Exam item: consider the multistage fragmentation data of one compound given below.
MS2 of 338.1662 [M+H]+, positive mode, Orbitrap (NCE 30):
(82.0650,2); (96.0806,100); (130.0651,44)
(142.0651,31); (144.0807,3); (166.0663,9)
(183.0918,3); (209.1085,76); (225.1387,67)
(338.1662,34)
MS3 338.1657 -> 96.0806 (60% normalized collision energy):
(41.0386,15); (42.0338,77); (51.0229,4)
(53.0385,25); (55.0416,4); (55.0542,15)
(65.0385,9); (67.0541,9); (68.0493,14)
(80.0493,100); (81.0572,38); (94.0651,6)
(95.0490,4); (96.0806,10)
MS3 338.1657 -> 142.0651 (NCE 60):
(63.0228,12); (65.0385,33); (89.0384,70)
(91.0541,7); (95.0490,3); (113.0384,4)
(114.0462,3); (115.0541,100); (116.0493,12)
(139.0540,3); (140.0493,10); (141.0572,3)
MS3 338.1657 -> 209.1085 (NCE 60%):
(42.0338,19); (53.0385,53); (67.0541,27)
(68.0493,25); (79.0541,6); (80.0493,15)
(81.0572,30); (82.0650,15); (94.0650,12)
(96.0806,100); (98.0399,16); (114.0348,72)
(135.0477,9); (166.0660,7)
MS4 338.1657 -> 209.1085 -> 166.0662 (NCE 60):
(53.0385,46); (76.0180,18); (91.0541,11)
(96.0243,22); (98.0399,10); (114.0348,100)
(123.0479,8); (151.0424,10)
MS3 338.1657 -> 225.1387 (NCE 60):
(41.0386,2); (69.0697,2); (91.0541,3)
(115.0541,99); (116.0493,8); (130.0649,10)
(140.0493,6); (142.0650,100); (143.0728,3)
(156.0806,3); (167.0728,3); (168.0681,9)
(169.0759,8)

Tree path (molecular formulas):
C20H21FN3O+ -(C14H11FN2O)-> C6H10N+
C20H21FN3O+ -(C10H13FN2O)-> C10H8N+
C20H21FN3O+ -(C9H7N)-> C11H14FN2O+ -(C2H5N)-> C9H9FNO+
C20H21FN3O+ -(C5H4FNO)-> C15H17N2+
Neutral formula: C20H20FN3O
What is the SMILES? Fc1ccc(OCC2CCN(Cc3ccnc4ccccc34)C2)nc1
